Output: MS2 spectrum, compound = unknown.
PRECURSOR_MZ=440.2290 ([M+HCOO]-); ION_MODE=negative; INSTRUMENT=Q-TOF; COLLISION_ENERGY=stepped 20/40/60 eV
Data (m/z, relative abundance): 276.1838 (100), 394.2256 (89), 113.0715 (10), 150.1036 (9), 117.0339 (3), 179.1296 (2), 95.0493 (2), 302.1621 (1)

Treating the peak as [M+HCOO]- leaves a neutral of 440.2290 - 44.9982 = 395.2308 Da.
There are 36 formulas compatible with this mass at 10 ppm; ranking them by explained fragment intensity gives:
C17H30ClN9 -1.2 ppm, 100%
C20H28F3N5 +2.8 ppm, 100%
C22H29N5O2 -3.4 ppm, 100%
Fragment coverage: C22H29N5O2 equals C17H30ClN9. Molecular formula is C22H29N5O2 (-3.4 ppm, RDBE 11).
How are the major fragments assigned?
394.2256 C22H28N5O2-, loss of formic acid from the adduct (CH2O2)
276.1838 C14H22N5O-, loss of C9H8O3
150.1036 C8H12N3-, loss of C15H18N2O4
113.0715 C5H9N2O-, loss of C18H21N3O3
The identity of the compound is n1nc2n(c1CCNC(=O)C1CCCN1C(=O)Cc1ccccc1)CCCCC2, formula C22H29N5O2.
